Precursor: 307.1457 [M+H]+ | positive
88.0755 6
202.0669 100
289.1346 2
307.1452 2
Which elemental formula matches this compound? C16H19FN2O3. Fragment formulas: 202.0669 C12H9FNO+, 88.0755 C4H10NO+. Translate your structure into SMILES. Cn1c(C(=O)NC(C)(CO)CO)ccc1-c1ccc(F)cc1. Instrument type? Bruker timsTOF Pro 2. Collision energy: 20 eV. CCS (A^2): 175.3.
